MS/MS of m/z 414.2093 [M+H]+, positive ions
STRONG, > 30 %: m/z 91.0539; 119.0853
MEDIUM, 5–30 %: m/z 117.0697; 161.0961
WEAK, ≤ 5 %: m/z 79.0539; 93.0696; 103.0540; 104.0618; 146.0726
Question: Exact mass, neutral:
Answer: 413.2025
Question: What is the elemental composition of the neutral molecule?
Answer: C24H31NO3S
Question: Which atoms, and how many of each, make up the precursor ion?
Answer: C24H32NO3S+
Question: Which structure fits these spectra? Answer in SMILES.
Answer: CCc1ccc(CN(C(=O)c2ccc(C(C)(C)C)cc2)C2CCS(=O)(=O)C2)cc1
Question: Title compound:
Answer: 4-tert-butyl-N-(1,1-dioxidotetrahydrothiophen-3-yl)-N-(4-ethylbenzyl)benzamide
Question: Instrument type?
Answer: Orbitrap ID-X
Question: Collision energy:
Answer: NCE 60%
